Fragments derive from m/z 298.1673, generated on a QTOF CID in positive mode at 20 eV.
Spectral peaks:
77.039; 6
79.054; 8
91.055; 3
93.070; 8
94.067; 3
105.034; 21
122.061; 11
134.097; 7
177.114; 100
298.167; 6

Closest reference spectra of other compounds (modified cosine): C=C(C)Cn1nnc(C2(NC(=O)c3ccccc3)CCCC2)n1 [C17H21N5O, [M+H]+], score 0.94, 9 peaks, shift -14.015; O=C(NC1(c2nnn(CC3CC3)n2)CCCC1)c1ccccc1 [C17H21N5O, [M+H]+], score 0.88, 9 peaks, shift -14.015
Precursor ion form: [M+H]+
Proposed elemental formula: C16H19N5O
Annotate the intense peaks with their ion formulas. 177.114 C9H13N4+; 134.097 C9H12N+; 122.061 C7H8NO+; 105.034 C7H5O+; 79.054 C6H7+
Hallmark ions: 105.034 = benzoyl; 77.039 = phenyl
Which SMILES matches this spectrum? C=CCn1nnc(C2(NC(=O)c3ccccc3)CCCC2)n1
